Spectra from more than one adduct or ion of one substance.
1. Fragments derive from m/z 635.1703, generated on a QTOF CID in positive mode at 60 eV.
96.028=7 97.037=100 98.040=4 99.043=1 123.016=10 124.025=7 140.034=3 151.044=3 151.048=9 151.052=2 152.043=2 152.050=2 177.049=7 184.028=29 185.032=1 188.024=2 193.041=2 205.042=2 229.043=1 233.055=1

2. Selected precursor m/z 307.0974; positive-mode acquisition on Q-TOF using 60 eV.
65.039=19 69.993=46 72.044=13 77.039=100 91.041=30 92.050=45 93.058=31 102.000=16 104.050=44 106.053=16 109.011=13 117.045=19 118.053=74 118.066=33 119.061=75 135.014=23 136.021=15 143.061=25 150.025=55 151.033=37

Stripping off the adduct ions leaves 306.0905 from 635.1703 as [2M+Na]+; 306.0901 from 307.0974 as [M+H]+.
Composition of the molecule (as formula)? C12H14N6O2S. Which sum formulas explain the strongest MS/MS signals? from the [2M+Na]+ precursor, 184.028 C5H6N5OS+, 151.048 C5H8N2NaO2+, 97.037 C2H6N2NaO+. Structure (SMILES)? CNC(=O)NC(=O)C(C)Sc1nnnn1-c1ccccc1.
